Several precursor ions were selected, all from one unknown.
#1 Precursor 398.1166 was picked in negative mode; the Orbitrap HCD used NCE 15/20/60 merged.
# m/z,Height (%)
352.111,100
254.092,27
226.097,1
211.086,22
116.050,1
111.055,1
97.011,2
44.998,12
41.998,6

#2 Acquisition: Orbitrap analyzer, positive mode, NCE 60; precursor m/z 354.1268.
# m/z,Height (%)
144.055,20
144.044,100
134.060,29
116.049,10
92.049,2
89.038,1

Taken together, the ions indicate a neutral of 353.1184 from 398.1166 as [M+HCOO]-, 353.1195 from 354.1268 as [M+H]+.
{"formula": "C19H19N3O2S", "fragments": "from the [M+HCOO]- precursor, 352.111 C19H18N3O2S-; 41.998 CNO-", "smiles": "O=C(Cc1ccsc1)NC1CCN(C(=O)c2ccc3cc[nH]c3c2)C1"}
